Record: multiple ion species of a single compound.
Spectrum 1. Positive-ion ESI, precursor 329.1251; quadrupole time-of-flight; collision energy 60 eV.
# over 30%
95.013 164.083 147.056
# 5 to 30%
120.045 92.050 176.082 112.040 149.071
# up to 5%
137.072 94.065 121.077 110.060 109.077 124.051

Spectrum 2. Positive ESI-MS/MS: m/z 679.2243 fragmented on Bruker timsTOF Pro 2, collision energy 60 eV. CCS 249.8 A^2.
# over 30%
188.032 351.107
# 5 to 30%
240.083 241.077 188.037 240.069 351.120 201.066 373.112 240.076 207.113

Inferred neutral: 328.1178 from 329.1251 as [M+H]+; 328.1175 from 679.2243 as [2M+Na]+
1. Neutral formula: C16H16N4O4
2. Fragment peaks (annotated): from the [M+H]+ precursor, 164.083 C8H10N3O+, 147.056 C8H7N2O+, 120.045 C7H6NO+, 95.013 C5H3O2+, 92.050 C6H6N+
3. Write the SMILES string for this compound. Cc1oc2ncnc(NC(=O)CCNC(=O)c3ccco3)c2c1C
